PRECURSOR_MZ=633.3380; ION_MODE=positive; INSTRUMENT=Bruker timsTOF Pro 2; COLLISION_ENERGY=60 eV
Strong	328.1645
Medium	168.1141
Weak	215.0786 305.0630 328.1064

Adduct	[2M+Na]+
Formula	C16H23N3O3
Fragments	168.1141 C8H14N3O+
Groups	amide; methoxy; pyridine
Smiles	COc1ccc(NC(=O)CC(C)NC(=O)C2CCCC2)cn1
